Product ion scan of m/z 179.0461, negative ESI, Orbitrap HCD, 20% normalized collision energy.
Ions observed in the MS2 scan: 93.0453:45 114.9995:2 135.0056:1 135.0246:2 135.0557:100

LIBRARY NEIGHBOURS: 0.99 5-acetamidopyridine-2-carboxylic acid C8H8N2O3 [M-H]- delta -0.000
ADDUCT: [M-H]-
FORMULA: C8H8N2O3
PRECURSOR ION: C8H7N2O3-
NAME: 6-Acetamidopicolinic acid
SMILES: c1(NC(C)=O)cccc(C(=O)O)n1
